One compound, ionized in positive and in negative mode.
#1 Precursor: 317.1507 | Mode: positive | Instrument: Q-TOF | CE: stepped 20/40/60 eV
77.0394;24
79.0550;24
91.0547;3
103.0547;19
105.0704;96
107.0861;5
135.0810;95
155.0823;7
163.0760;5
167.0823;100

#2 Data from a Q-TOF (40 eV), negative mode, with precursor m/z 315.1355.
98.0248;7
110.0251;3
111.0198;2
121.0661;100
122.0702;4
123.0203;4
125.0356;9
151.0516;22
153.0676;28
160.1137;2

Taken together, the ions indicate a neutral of 316.1434 from 317.1507 as [M+H]+, 316.1428 from 315.1355 as [M-H]-.
Provide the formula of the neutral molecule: C17H20N2O4
Peak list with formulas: from the [M-H]- precursor, 153.0676 C7H9N2O2-; 151.0516 C7H7N2O2-; 125.0356 C5H5N2O2-; 121.0661 C8H9O-; 98.0248 C4H4NO2-
Predicted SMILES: Cc1ccc(C)c(OCC(=O)N(C2CC2)C2CC(=O)NC2=O)c1
